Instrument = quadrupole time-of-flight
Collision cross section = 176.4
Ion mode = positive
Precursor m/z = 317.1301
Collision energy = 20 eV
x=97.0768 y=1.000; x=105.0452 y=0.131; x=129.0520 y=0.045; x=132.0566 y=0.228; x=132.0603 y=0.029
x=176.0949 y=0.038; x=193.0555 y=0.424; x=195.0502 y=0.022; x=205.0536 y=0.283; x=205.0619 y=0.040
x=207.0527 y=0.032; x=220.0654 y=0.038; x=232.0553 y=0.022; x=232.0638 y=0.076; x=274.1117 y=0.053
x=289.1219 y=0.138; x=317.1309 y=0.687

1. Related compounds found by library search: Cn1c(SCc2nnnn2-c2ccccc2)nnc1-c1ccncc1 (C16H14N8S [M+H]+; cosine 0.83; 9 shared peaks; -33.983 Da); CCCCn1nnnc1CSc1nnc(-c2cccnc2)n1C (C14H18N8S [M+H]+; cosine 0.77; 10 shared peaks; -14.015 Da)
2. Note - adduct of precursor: [M+H]+
3. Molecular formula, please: C13H16N8S
4. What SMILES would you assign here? CCCn1nnnc1CSc1nnc(-c2cccnc2)n1C
5. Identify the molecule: 3-(4-methyl-5-{[(1-propyl-1H-1,2,3,4-tetrazol-5-yl)methyl]sulfanyl}-4H-1,2,4-triazol-3-yl)pyridine
